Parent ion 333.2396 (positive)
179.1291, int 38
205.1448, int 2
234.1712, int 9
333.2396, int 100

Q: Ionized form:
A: [M+H]+
Q: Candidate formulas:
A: C17H28N6O (-0.4 ppm), C19H31F3O (-1.1 ppm), C22H30F2 (+2.3 ppm), C12H28F4N6 (+3.5 ppm), C14H29FN6O2 (-3.8 ppm); 7 CHNOPSFCl formulas within 5 ppm
Q: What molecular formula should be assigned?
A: C17H28N6O
Q: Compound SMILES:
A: CCNc1cc(C)nc(N2CCN(CC(=O)N3CCCC3)CC2)n1
Q: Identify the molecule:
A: 2-{4-[4-(ethylamino)-6-methylpyrimidin-2-yl]piperazin-1-yl}-1-(pyrrolidin-1-yl)ethan-1-one
Q: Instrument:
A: Orbitrap ID-X
Q: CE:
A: 20% (normalized)
